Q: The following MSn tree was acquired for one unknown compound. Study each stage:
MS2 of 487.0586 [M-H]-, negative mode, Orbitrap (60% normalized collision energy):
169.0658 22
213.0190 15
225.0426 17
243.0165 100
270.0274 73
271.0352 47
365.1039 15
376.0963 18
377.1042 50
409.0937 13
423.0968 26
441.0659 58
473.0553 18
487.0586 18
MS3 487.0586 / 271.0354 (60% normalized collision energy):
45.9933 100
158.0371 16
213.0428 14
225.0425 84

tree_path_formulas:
C25H15N2O7S-, minus C12H8O2S gives C13H7N2O5-
Formula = C25H16N2O7S
Smiles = O=c1c2cc([N+](=O)[O-])ccc2oc2cc(NS(=O)(=O)c3ccc(-c4ccccc4)cc3)cc(O)c12
Name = PGAM1-IN-2
